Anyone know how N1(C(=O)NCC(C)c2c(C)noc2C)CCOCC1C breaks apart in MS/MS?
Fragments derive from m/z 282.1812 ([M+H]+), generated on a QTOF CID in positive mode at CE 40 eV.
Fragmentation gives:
strong (>30%): 70.030 96.081 102.092 181.098
medium (5-30%): 72.045 81.059 84.082 94.067 95.073 110.061 128.071 138.092
CCS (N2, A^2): 165.7
